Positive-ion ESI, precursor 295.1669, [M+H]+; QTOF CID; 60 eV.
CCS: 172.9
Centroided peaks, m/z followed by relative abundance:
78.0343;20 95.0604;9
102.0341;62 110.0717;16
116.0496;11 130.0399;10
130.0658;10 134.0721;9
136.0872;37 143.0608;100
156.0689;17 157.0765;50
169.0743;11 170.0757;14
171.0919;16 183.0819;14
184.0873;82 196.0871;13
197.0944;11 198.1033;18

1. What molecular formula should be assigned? C16H18N6
2. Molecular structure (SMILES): Cc1nc2n(n1)CC(Nc1nc3ccccc3nc1C)CC2
3. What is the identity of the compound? 3-methyl-N-{2-methyl-5H,6H,7H,8H-[1,2,4]triazolo[1,5-a]pyridin-6-yl}quinoxalin-2-amine
